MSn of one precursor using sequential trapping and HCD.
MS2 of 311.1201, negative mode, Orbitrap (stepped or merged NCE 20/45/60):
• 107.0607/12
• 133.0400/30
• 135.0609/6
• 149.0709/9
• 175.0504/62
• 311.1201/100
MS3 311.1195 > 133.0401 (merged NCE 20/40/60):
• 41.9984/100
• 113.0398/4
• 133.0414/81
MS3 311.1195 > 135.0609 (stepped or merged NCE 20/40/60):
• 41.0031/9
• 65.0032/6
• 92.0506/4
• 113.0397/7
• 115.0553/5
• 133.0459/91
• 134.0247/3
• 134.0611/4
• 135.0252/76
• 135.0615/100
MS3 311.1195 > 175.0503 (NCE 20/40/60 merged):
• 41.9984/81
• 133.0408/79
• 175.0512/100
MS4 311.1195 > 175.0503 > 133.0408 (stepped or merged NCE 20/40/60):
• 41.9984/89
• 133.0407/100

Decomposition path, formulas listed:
C18H16FN2O2- -(C11H11FO)-> C7H5N2O-
C18H16FN2O2- -(C9H8N2O2)-> C9H8F-
C18H16FN2O2- -(C9H9F)-> C9H7N2O2- -(C2H2O)-> C7H5N2O-
Identify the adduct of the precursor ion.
[M-H]-
Which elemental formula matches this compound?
C18H17FN2O2
Candidate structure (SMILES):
CC(=O)Nc1cccc(NC(=O)C2(c3ccc(F)cc3)CC2)c1
